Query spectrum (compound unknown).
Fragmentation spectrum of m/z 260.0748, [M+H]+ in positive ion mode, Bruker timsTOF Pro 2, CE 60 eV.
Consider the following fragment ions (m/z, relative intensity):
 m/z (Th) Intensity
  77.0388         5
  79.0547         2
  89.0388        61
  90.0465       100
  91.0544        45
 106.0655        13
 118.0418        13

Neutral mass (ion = [M+H]+): 260.0748 - 1.0073 = 259.0675 Da.
formula_candidates=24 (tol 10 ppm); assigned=C14H13NO2S; error=+3.2 ppm; rdbe=9
Key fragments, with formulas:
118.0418 C8H6O+, loss of C6H8NOS
106.0655 C7H8N+, loss of C7H6O2S
91.0544 C7H7+, loss of C7H7NO2S; benzyl/tropylium
90.0465 C7H6+, loss of C7H8NO2S
89.0388 C7H5+, loss of C7H9NO2S
77.0388 C6H5+, loss of C8H9NO2S; phenyl
The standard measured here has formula C14H13NO2S and structure NC(=O)c1ccc(CSc2ccc(O)cc2)cc1.
